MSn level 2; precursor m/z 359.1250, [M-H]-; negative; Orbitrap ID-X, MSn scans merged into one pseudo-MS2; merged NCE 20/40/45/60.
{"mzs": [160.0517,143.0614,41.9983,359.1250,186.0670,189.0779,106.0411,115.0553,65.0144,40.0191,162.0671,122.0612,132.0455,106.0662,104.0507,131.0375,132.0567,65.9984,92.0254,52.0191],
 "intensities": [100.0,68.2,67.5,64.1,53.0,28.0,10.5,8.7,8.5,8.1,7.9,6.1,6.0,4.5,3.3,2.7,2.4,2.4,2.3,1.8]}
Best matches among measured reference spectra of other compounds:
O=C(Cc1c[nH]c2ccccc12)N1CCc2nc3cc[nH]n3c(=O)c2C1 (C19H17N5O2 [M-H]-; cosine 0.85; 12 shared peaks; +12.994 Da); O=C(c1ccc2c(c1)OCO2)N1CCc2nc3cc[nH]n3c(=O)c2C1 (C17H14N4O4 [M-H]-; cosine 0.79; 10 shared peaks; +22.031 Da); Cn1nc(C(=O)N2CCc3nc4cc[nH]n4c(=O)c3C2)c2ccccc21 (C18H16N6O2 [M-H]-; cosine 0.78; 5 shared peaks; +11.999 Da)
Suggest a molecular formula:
C19H16N6O2
What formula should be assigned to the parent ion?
C19H15N6O2-
Write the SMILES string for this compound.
O=C(c1cc(-c2ccccc2)n[nH]1)N1CCc2nc3cc[nH]n3c(=O)c2C1
